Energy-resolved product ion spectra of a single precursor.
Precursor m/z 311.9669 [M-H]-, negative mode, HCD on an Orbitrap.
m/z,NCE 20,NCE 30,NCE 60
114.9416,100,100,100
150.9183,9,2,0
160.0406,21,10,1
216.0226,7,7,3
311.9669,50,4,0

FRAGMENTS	160.0406 C9H6NO2-, 114.9416 C4ClS-
FORMULA	C13H9Cl2NO2S
SMILES	CC(=O)c1ccc(NC(=O)c2cc(Cl)sc2Cl)cc1
NAME	N-(4-acetylphenyl)-2,5-dichlorothiophene-3-carboxamide
